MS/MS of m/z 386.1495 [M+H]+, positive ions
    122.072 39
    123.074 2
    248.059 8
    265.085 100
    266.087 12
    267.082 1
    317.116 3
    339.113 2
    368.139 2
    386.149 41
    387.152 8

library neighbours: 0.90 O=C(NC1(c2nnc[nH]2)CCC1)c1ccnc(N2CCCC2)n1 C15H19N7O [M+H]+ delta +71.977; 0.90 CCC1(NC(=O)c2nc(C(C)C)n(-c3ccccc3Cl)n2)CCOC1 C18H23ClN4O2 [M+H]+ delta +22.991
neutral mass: 385.1418
formula: C18H20ClN7O
rdbe: 12
smiles: CCCc1nc(C(=O)NC2(c3nnc[nH]3)CCC2)nn1-c1ccccc1Cl
instrument: Bruker timsTOF Pro 2
collision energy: 20 eV
ccs: 198.2
